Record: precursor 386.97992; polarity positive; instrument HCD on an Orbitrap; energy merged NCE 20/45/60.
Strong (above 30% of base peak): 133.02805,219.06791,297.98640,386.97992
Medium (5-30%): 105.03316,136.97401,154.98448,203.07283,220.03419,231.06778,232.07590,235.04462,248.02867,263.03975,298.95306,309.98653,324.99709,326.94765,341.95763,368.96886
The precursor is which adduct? [M+H]+
exact_mass_neutral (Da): 385.9725
Which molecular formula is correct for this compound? C17H11BrN2O2S
Report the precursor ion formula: C17H12BrN2O2S+
Which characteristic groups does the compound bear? lactone; benzene ring; thiazole; aryl bromide
Any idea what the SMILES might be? O=C1OC(Nc2nc(-c3cccc(Br)c3)cs2)c2ccccc21
Which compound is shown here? 3-{[4-(3-bromophenyl)-1,3-thiazol-2-yl]amino}-2-benzofuran-1(3H)-one
